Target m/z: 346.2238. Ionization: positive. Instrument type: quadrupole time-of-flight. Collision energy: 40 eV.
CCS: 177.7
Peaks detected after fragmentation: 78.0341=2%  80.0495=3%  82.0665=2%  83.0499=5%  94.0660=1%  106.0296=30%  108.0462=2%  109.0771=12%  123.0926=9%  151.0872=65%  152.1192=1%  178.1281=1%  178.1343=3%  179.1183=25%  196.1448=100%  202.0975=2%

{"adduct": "[M+H]+", "formula": "C18H27N5O2", "rdbe": "8", "smiles": "CCn1cc(C2OCCCC2NCc2ccc(C(=O)N(C)C)[nH]2)cn1"}
